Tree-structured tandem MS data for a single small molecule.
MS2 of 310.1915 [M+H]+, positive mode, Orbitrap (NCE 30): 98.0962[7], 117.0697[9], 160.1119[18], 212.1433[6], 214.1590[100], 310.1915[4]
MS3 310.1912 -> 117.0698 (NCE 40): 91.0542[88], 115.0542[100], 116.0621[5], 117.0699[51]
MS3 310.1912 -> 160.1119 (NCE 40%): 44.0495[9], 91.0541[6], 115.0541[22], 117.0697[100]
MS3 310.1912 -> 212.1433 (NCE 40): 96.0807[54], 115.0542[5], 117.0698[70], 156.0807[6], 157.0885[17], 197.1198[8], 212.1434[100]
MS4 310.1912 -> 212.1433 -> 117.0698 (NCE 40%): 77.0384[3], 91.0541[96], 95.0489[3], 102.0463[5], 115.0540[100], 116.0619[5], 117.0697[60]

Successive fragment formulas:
C19H24N3O+ -(C10H15N3O)-> C9H9+
C19H24N3O+ -(C8H10N2O)-> C11H14N+
C19H24N3O+ -(C4H6N2O)-> C15H18N+ -(C6H9N)-> C9H9+
1. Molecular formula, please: C19H23N3O
2. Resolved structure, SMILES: c1cnc(OCC2CCCN(C3Cc4ccccc4C3)C2)nc1
